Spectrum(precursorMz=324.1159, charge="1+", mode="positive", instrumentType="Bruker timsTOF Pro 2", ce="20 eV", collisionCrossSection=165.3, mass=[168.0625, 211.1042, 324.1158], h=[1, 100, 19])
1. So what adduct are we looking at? [M+H]+
2. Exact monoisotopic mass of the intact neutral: 323.1081
3. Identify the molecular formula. C15H15F2N3O3
4. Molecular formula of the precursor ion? C15H16F2N3O3+
5. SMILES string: c1(F)ccc(F)c(N2CCN(Cc3nc(C(=O)O)co3)CC2)c1
